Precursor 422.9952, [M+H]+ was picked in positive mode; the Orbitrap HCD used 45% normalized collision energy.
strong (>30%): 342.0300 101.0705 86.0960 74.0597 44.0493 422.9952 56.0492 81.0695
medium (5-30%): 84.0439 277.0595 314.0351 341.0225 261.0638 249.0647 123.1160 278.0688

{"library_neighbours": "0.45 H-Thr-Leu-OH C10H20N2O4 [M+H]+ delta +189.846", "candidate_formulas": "C16H10N2O8S2 (+0.2 ppm), C11H14Cl2F5O5P (+0.8 ppm), C17H9ClF5O3P (-4.4 ppm); 152 CHNOPSFCl formulas within 5 ppm", "formula": "C16H10N2O8S2", "fragments": "342.0300 C16H10N2O5S+; 341.0225 C16H9N2O5S+; 314.0351 C15H10N2O4S+", "name": "Indigotindisulfonic acid", "smiles": "c1c(S(=O)(=O)O)ccc2c1C(=O)C(c1[nH]c3ccc(S(=O)(=O)O)cc3c1O)=N2"}
